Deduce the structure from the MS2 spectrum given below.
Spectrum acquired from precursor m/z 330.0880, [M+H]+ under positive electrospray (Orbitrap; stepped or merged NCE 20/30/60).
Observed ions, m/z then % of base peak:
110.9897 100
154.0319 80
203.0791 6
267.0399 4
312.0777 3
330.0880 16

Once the [M+H]+ adduct is accounted for, M = 330.0880 - 1.0073 = 329.0807 Da.
Formula: C14H14F3N3OS, -0.7 ppm, RDBE 8 (one of 38 candidates at 5 ppm).
Product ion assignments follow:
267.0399 C12H9F2N2OS+, loss of C2H6FN
203.0791 C9H10F3N2+, loss of C5H5NOS
154.0319 C7H8NOS+, loss of C7H7F3N2
110.9897 C5H3OS+, loss of C9H12F3N3
Fragment-to-structure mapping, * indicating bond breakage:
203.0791 *CCn1nc(C(F)(F)F)cc1C1CC1
154.0319 *CCNC(=O)c1ccsc1
110.9897 *C(=O)c1ccsc1
It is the C14H14F3N3OS compound drawn as O=C(NCCn1nc(C(F)(F)F)cc1C1CC1)c1ccsc1.
